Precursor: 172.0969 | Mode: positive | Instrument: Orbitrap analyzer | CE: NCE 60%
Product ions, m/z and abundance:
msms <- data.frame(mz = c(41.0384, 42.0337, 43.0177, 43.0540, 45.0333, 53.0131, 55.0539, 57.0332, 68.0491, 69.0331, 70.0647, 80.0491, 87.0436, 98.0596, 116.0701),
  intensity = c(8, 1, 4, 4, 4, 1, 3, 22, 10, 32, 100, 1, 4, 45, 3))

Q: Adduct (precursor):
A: [M+H]+
Q: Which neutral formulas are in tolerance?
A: C8H13NO3 (+0.5 ppm)
Q: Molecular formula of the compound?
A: C8H13NO3
Q: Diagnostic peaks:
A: 70.0647 = pyrrolinium (proline/pyrrolidine immonium)
Q: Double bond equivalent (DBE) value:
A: 3
Q: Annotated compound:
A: 1-propanoylpyrrolidine-3-carboxylic acid
Q: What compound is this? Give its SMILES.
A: CCC(=O)N1CCC(C(=O)O)C1
